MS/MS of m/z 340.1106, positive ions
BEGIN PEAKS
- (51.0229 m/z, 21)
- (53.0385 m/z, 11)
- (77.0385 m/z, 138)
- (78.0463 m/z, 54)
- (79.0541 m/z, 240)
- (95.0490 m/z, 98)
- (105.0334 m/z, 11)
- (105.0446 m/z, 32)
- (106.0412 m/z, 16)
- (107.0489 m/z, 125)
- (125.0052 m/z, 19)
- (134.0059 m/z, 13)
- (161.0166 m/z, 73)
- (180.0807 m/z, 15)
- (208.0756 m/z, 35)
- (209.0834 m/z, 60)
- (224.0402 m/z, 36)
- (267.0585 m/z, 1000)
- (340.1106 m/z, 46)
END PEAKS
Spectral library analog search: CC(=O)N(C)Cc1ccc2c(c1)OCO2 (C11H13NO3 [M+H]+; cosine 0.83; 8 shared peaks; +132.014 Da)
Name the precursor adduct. [M+H]+
Which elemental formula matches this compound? C18H17N3O2S
Best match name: N-[4-(5-methyl-1,3-benzoxazol-2-yl)phenyl]-N'-propionylthiourea
Report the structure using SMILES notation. CCC(=O)NC(=S)Nc1ccc(-c2nc3cc(C)ccc3o2)cc1
MS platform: Orbitrap ID-X, MSn scans merged into one pseudo-MS2
CE: merged NCE 15/20/40/60
